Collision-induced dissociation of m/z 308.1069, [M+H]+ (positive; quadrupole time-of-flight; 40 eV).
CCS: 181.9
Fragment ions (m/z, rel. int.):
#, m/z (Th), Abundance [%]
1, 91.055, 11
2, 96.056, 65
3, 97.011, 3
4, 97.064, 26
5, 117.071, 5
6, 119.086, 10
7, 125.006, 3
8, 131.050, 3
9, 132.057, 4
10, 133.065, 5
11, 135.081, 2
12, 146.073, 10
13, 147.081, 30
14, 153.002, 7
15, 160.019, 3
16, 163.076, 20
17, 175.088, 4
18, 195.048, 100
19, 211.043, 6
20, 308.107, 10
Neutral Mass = 307.0991
Precursor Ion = C14H18N3O3S+
Fragments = 195.048 C10H11O2S+, 147.081 C10H11O+, 96.056 C4H6N3+
Diagnostic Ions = 91.055 = benzyl/tropylium
Formula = C14H17N3O3S
Rdbe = 8
Groups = aniline nitrogen, sulfonamide, benzene ring, pyrazole
Smiles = Cc1n[nH]cc1NS(=O)(=O)c1ccc2c(c1)CC(C)(C)O2
Name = 2,2-dimethyl-N-(3-methyl-1H-pyrazol-4-yl)-2,3-dihydro-1-benzofuran-5-sulfonamide
